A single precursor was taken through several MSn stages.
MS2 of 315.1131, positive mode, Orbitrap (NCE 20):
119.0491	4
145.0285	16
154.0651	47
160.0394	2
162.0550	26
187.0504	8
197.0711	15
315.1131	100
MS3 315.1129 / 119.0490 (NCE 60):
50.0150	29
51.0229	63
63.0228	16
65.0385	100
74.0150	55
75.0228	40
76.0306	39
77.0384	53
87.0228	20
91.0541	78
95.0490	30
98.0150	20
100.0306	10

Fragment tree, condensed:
C20H15N2O2+, minus C12H8N2O gives C8H7O+
Which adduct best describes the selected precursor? [M+H]+. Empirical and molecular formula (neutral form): C20H14N2O2. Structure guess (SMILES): O=C(NN=Cc1cccc2ccccc12)c1cc2ccccc2o1. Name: N'-(1-naphthylmethylene)-1-benzofuran-2-carbohydrazide.
